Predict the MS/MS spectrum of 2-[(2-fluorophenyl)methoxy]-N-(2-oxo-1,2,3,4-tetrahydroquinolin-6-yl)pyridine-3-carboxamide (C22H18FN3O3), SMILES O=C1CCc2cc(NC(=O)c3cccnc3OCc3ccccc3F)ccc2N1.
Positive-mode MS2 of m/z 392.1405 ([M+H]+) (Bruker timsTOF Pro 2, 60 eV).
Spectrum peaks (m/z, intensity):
(83.0294,0.06);
(109.0456,1.00) [C7H6F+];
(122.0243,0.03);
(147.0557,0.04) [C8H7N2O+];
(162.0787,0.02) [C9H10N2O+];
(189.0666,0.09)
Collision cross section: 200.2
